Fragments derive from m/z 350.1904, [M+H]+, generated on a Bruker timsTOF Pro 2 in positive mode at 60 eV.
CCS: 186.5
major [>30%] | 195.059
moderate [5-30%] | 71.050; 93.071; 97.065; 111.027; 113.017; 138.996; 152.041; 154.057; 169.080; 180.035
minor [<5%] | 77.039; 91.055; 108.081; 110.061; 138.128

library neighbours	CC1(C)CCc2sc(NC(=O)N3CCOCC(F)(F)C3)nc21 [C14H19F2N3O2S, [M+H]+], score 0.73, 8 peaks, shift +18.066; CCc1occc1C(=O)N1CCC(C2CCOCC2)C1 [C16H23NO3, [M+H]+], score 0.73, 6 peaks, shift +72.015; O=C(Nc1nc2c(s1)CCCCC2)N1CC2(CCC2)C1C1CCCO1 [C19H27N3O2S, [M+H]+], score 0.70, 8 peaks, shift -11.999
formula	C18H27N3O2S
fragments	195.059 C9H11N2OS+, 180.035 C8H8N2OS+, 169.080 C8H13N2S+, 152.041 C7H8N2S+, 138.996 C5H3N2OS+
smiles	CC1(C)CCc2sc(NC(=O)N3CC(C)(C)C3C3CCCO3)nc21
